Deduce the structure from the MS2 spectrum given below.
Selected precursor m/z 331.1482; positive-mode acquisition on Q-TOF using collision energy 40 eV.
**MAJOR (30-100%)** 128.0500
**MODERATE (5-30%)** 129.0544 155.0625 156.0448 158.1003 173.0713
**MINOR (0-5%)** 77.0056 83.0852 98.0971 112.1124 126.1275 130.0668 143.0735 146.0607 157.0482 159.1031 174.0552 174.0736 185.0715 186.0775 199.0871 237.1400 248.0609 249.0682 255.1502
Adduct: [M+H]+
Formula: C18H22N2O2S
Smiles: C1(CC)(CC)CN(C(=O)c2ccc3ccccc3n2)CCS1=O
